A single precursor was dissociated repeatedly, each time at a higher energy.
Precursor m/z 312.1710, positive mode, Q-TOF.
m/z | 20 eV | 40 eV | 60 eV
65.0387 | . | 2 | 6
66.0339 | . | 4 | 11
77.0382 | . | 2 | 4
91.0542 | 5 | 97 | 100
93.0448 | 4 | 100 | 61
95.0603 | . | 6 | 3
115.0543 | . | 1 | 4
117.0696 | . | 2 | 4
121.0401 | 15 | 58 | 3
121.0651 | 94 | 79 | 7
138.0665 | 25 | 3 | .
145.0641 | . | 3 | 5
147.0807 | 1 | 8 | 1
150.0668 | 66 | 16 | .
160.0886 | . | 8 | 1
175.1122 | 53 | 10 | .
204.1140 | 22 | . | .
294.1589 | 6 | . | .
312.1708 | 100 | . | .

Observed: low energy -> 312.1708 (C18H22N3O2+) base peak; high energy -> 91.0542 (C7H7+) base peak.
Adduct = [M+H]+
Formula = C18H21N3O2
Smiles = COc1ccccc1CC1CCCN1C(=O)c1cnc(C)cn1
Name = 2-{2-[(2-methoxyphenyl)methyl]pyrrolidine-1-carbonyl}-5-methylpyrazine
